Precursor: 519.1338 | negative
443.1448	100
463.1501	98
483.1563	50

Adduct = [M+Cl]-
Neutral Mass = 484.1657
Formula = C24H23F3N6S
Fragments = 483.1563 C24H22F3N6S-; 463.1501 C24H21F2N6S-; 443.1448 C24H20FN6S-
Groups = tertiary amine; nitrile; benzene ring; indole; piperidine; thiophene; pyrimidine
Smiles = c1cc2[nH]c(C#N)cc2c(C)c1CN1CCC(Nc2ncnc3sc(CC(F)(F)F)cc23)CC1
Instrument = Orbitrap ID-X
Collision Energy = NCE 20
